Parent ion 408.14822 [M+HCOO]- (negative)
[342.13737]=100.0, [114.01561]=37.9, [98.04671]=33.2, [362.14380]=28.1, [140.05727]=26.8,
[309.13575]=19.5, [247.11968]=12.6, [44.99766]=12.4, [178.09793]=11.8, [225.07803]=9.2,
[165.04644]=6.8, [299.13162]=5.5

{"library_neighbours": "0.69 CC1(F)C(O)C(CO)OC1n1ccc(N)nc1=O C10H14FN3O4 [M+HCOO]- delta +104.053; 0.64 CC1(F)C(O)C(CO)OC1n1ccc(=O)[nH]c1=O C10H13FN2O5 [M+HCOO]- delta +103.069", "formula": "C17H19F2N5O2", "neutral_losses": "CH2O2 (formic acid from the adduct) to 362.14380", "smiles": "CCn1nc2c(cc1=O)CN(C(=O)NC(C)c1c(F)cncc1F)CC2", "instrument": "Orbitrap ID-X", "collision_energy": "stepped or merged NCE 15/20"}
